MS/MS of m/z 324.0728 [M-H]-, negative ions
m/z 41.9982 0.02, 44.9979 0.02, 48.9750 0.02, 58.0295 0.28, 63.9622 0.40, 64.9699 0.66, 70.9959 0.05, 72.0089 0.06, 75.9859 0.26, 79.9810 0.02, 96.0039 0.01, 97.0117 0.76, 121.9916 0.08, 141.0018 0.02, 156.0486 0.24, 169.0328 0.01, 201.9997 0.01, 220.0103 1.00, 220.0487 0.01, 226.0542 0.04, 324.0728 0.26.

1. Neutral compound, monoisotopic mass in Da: 325.0806
2. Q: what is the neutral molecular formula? C15H19NO3S2
3. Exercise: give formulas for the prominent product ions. 220.0103 C7H10NO3S2-, 156.0486 C7H10NOS-, 121.9916 C2H4NO3S-, 97.0117 C5H5S-, 75.9859 CH2NOS-, 64.9699 HO2S-, 63.9622 O2S-, 58.0295 C2H4NO-
4. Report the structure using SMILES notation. Cc1ccsc1C(O)CNS(=O)(=O)CCc1ccccc1
5. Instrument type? Orbitrap ID-X
6. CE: stepped or merged NCE 15/20/60
